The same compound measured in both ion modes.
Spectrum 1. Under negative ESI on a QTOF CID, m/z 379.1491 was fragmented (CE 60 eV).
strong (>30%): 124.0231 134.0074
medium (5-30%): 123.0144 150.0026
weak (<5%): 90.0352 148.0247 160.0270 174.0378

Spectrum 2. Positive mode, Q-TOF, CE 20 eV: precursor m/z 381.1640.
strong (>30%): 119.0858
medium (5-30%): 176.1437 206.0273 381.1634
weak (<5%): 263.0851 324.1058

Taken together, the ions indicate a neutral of 380.1564 from 379.1491 as [M-H]-, 380.1567 from 381.1640 as [M+H]+.
Molecular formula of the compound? C22H24N2O2S. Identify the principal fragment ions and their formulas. from the [M+H]+ precursor, 324.1058 C19H18NO2S+; 206.0273 C10H8NO2S+; 176.1437 C12H18N+; 119.0858 C9H11+. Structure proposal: c1(C)ccc(CN(C(=O)CC2Sc3ccccc3NC2=O)C2CC2)cc1C.
